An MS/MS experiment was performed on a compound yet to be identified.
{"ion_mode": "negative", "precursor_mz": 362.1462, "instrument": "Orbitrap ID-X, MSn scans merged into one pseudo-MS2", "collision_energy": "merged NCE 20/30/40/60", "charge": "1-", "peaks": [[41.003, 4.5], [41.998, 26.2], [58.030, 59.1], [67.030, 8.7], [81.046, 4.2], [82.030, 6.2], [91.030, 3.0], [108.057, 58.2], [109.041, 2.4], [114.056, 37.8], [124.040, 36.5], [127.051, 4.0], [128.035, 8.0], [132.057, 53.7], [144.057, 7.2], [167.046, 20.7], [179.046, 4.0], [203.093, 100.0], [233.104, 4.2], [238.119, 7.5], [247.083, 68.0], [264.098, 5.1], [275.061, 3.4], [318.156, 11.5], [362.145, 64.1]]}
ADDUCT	[M-H]-
FRAGMENTS	247.083 C11H11N4O3-; 203.093 C10H11N4O-; 58.030 C2H4NO-
DIAGNOSTIC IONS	41.998 = cyanate
FORMULA	C16H21N5O5
CLASS	Organic Polymers / Polypeptides
GROUPS	carboxylic acid; amide; lactam; pyrrolidine; imidazole
SMILES	O=C1CCC(C(=O)NC(Cc2cnc[nH]2)C(=O)N2CCCC2C(=O)O)N1
NAME	Pglu-his-pro
